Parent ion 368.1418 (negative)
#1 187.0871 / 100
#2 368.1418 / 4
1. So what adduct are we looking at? [M-H]-
2. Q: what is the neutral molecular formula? C20H20FN3O3
3. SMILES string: COc1cc(F)cc(CNC(=O)N2CCC3(C2)C(=O)Nc2ccccc23)c1
4. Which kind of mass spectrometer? Orbitrap ID-X
5. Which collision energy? NCE 15
